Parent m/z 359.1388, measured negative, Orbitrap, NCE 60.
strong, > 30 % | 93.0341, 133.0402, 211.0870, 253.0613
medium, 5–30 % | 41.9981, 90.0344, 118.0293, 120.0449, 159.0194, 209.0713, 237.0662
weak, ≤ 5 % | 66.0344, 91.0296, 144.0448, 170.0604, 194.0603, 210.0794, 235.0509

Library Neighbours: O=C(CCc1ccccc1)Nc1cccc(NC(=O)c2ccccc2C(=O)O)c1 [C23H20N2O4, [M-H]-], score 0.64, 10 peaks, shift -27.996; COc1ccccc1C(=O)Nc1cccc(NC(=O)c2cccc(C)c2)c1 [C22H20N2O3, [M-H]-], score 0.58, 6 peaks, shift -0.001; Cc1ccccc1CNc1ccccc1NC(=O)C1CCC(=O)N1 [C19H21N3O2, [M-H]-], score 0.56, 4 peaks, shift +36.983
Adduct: [M-H]-
Candidate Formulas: C16H21N6O2P (-0.8 ppm), C18H24F3O2P (-1.5 ppm), C22H20N2O3 (-3.7 ppm); 43 CHNOPSFCl formulas within 5 ppm
Formula: C22H20N2O3
Precursor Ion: C22H19N2O3-
Smiles: CCOc1ccccc1C(=O)Nc1cccc(NC(=O)c2ccccc2)c1
